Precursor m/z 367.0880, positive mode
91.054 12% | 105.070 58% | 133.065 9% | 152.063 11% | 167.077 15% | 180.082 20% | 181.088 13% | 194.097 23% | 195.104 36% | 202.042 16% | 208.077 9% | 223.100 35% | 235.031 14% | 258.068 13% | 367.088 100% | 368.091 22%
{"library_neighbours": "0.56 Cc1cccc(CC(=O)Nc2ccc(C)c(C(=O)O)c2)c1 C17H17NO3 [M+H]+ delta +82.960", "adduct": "[M+H]+", "formula": "C17H19ClN2O3S", "fragments": "258.068 C15H13ClNO+, 194.097 C14H12N+, 133.065 C9H9O+, 105.070 C8H9+, 91.054 C7H7+", "diagnostic_ions": "91.054 = benzyl/tropylium", "smiles": "CN(C)S(=O)(=O)c1cc(NC(=O)CCc2ccccc2)ccc1Cl", "instrument": "Bruker timsTOF Pro 2", "collision_energy": "stepped 20/40/60 eV", "ccs": "182.8"}
